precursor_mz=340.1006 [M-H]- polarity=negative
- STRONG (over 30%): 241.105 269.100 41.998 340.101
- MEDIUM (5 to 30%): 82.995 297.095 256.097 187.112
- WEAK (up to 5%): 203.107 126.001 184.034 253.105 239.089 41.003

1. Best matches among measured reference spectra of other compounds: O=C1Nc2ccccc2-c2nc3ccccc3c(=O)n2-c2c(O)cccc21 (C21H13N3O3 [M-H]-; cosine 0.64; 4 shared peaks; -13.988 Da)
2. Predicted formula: C19H19NO3S
3. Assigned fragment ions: 269.100 C17H17OS-; 241.105 C16H17S-; 41.998 CNO-
4. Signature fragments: 41.998 = cyanate
5. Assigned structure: CC(C)(C)c1ccc(C2NC(=O)C(O)=C2C(=O)c2cccs2)cc1
6. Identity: 5-(4-tert-butylphenyl)-3-hydroxy-4-(2-thienylcarbonyl)-1,5-dihydro-2H-pyrrol-2-one
7. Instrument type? Orbitrap ID-X
8. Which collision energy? NCE 45%
